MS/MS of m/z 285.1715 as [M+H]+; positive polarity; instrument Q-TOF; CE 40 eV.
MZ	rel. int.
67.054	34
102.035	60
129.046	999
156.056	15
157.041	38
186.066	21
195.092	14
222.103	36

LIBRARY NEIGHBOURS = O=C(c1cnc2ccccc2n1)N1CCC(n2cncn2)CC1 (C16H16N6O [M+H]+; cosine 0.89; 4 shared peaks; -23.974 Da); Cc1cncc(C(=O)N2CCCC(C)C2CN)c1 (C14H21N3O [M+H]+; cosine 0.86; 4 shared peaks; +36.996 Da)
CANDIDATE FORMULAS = C16H20N4O (+1.8 ppm), C12H25FO6 (+2.5 ppm), C11H20F4N4 (+6.4 ppm), C10H25ClN4O3 (+9.5 ppm); 16 CHNOPSFCl formulas within 10 ppm
FORMULA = C16H20N4O
PRECURSOR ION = C16H21N4O+
FRAGMENTS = 222.103 C14H12N3+; 157.041 C9H5N2O+; 129.046 C8H5N2+; 67.054 C5H7+
RDBE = 9
SMILES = CN(C)C(CNC(=O)c1cnc2ccccc2n1)C1CC1
NAME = N-[2-cyclopropyl-2-(dimethylamino)ethyl]quinoxaline-2-carboxamide
